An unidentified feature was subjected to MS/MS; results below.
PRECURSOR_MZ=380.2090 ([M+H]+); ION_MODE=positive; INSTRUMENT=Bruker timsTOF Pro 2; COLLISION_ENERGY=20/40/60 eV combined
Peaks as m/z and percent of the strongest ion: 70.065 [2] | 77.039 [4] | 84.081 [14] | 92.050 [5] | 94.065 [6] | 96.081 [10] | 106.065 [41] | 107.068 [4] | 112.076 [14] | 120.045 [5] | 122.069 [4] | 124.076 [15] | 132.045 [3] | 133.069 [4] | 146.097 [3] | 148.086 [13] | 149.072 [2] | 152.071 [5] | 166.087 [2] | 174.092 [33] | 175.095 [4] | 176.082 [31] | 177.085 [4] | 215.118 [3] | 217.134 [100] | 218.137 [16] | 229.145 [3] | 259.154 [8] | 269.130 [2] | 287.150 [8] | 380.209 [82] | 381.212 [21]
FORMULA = C21H25N5O2
SMILES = Cc1c(-c2cc(CN3CCCC(C(=O)Nc4ccccc4)C3)on2)cnn1C
NAME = 1-{[3-(1,5-dimethyl-1H-pyrazol-4-yl)-1,2-oxazol-5-yl]methyl}-N-phenylpiperidine-3-carboxamide
